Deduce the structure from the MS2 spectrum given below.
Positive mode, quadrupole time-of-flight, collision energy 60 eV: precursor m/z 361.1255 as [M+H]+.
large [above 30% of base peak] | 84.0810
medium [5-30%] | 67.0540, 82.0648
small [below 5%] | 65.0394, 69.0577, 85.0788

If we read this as [M+H]+, the neutral should be 361.1255 - 1.0073 = 360.1182 Da.
Taking C15H24N2O4S2 from the 105 candidates at 10 ppm (+1.3 ppm error, RDBE 5).
Fragment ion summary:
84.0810 C5H10N+, loss of C10H15NO4S2; tetrahydropyridinium (piperidine type)
82.0648 C5H8N+, loss of C10H17NO4S2
67.0540 C5H7+, loss of C10H18N2O4S2
Putative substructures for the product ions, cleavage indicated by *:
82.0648 *C1CCN(*)CC1
So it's C(C)(C)(C)N1CCC(NS(=O)(=O)c2ccc(C(=O)OC)s2)CC1, which fits C15H24N2O4S2.
Heads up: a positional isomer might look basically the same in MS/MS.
